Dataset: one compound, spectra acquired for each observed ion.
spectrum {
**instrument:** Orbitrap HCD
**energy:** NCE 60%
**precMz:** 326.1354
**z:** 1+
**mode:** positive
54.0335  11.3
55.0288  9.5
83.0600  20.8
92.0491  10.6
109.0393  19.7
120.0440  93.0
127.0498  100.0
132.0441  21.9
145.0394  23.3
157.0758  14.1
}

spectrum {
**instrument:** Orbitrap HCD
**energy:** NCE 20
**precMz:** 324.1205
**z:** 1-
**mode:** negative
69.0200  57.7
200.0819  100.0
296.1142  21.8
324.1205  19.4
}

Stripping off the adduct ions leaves 325.1281 from 326.1354 as [M+H]+; 325.1278 from 324.1205 as [M-H]-.
formula: C15H15N7O2
fragments: from the [M+H]+ precursor, 157.0758 C10H9N2+, 132.0441 C8H6NO+, 120.0440 C7H6NO+, 109.0393 C5H5N2O+, 83.0600 C4H7N2+
smiles: Cn1ccnc1C(=O)c1ccc(NC(=O)CCn2cnnn2)cc1
